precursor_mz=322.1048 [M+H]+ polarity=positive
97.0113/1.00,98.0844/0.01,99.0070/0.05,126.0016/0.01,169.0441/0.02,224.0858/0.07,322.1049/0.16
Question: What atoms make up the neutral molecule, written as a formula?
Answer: C15H19N3OS2
Question: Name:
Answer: 1-(2-methyl-1,3-thiazole-4-carbonyl)-4-[(thiophen-2-yl)methyl]-1,4-diazepane
Question: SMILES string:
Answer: Cc1nc(C(=O)N2CCCN(Cc3cccs3)CC2)cs1
Question: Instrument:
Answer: Bruker timsTOF Pro 2
Question: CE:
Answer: stepped 20/40/60 eV
Question: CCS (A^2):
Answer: 169.3
